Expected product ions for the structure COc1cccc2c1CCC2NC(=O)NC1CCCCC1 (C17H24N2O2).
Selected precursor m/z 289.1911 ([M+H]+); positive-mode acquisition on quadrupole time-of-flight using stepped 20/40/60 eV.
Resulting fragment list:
- 30-100%: 91.0549 [C7H7+] 143.1186 [C7H15N2O+] 147.0812 [C10H11O+]
- 5-30%: 107.0499 [C7H7O+] 115.0553 [C9H7+] 117.0707 [C9H9+] 131.0499 [C9H7O+] 132.0577 [C9H8O+] 289.1916 [C17H25N2O2+]
Ion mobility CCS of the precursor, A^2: 172.2
